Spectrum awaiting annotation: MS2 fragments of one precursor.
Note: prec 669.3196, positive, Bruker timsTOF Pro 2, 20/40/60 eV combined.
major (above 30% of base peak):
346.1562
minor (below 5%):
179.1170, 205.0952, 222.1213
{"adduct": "[2M+Na]+", "formula": "C16H25N3O2S", "groups": "amide; urea; piperidine; thiophene", "smiles": "Cc1ccc(C(C)NC(=O)NCCC(=O)N2CCCCC2)s1"}
